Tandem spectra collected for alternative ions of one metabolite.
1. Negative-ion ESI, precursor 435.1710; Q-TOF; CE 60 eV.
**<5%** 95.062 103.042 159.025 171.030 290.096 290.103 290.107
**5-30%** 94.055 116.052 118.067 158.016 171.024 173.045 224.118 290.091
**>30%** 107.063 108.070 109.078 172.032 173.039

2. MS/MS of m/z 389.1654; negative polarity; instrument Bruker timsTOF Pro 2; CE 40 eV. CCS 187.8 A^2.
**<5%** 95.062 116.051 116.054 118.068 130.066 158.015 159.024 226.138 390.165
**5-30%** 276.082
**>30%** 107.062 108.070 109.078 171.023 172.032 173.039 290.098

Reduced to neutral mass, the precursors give 390.1728 from 435.1710 as [M+HCOO]-; 390.1727 from 389.1654 as [M-H]-.
formula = C19H26N4O3S
fragments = from the [M+HCOO]- precursor, 173.039 C6H9N2O2S-; 172.032 C6H8N2O2S-; 109.078 C6H9N2-; 108.070 C6H8N2-; 107.063 C6H7N2-
smiles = CCC(C)NC(=O)Cn1nc(C)c(S(=O)(=O)N2CCc3ccccc32)c1C
